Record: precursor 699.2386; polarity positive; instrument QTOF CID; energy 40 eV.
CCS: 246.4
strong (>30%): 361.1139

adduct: [2M+Na]+
formula: C17H17F3N2O2
